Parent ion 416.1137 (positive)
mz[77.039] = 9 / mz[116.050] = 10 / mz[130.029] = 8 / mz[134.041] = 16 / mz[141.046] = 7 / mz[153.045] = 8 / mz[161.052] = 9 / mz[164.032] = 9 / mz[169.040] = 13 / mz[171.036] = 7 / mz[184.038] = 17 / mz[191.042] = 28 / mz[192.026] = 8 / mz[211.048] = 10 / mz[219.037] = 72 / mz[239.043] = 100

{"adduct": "[M+H]+", "formula": "C20H13F4N5O", "smiles": "O=C(Nc1ccc(-n2cccn2)c(F)c1)c1cnn(-c2ccccc2)c1C(F)(F)F", "name": "N-[3-fluoro-4-(1H-pyrazol-1-yl)phenyl]-1-phenyl-5-(trifluoromethyl)-1H-pyrazole-4-carboxamide", "instrument": "Bruker timsTOF Pro 2", "collision_energy": "60 eV", "ccs": "199.9"}
